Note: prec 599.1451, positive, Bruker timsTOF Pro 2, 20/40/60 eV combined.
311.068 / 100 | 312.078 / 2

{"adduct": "[2M+Na]+", "neutral_mass": "288.0780", "formula": "C11H16N2O5S", "fragments": "311.068 C11H16N2NaO5S+"}
